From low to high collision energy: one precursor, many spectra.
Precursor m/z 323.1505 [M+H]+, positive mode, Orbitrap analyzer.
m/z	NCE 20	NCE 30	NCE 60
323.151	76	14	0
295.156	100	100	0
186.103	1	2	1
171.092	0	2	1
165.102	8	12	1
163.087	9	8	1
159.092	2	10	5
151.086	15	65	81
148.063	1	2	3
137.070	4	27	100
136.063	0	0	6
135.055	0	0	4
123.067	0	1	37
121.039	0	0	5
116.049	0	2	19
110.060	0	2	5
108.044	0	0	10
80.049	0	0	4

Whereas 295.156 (C17H19N4O+) is the most intense fragment under gentle conditions, 137.070 (C7H9N2O+) prevails under harsh ones.
Formula: C18H18N4O2
Smiles: O(C)c1cc(N2CCN(Cc3cccc(C#N)c3)CC2=O)ccn1
